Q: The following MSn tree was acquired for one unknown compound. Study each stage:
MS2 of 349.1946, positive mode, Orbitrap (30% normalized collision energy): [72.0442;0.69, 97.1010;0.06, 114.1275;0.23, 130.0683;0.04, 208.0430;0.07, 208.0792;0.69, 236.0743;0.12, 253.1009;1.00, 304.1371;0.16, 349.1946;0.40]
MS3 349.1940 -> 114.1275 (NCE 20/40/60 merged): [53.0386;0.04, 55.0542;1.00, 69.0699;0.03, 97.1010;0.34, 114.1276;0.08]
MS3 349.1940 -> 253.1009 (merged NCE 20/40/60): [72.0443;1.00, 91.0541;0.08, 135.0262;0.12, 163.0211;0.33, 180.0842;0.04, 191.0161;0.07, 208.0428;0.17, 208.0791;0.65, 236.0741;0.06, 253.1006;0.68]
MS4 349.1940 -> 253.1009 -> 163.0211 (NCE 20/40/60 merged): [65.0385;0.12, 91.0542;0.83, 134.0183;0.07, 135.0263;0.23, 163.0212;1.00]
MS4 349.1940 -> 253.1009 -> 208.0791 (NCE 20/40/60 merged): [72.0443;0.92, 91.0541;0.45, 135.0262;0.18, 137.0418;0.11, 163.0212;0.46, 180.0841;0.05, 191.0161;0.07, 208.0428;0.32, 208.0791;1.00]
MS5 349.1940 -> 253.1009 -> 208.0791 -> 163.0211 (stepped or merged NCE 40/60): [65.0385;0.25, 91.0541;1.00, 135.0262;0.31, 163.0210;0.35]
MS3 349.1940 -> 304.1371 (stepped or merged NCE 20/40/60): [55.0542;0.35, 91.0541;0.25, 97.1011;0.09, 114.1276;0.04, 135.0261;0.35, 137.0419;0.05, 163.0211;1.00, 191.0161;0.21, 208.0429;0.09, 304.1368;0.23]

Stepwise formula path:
C19H29N2O2S+ -(C12H13NO2S)-> C7H16N+
C19H29N2O2S+ -(C7H12)-> C12H17N2O2S+ -(C3H10N2O)-> C9H7OS+
C19H29N2O2S+ -(C7H12)-> C12H17N2O2S+ -(CH3NO)-> C11H14NOS+ -(C2H7N)-> C9H7OS+
C19H29N2O2S+ -(C2H7N)-> C17H22NO2S+
Adduct: [M+H]+. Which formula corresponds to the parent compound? C19H28N2O2S. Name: N5-CYCLOHEPTYL-N2,N2-DIMETHYL-4,5,6,7-TETRAHYDRO-1-BENZOTHIOPHENE-2,5-DICARBOXAMIDE. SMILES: CN(C)C(=O)c1cc2c(s1)CCC(C(=O)NC1CCCCCC1)C2.
